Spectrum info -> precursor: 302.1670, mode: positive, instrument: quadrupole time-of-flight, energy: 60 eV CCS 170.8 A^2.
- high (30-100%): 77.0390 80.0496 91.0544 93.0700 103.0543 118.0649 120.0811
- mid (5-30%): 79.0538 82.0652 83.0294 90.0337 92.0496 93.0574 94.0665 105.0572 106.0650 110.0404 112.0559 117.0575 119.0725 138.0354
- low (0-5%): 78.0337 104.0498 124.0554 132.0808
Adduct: [M+H]+
Candidate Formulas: C17H20FN3O (+2.3 ppm), C20H19N3 (+6.1 ppm), C12H20F5N3 (+6.6 ppm); 20 CHNOPSFCl formulas within 10 ppm
Formula: C17H20FN3O
Diagnostic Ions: 77.0390 = phenyl
Groups: amide; tertiary amine; benzene ring; pyrrolidine; aryl fluoride
Smiles: O=C(CCN1CCCC1c1ccc[nH]1)Nc1ccccc1F
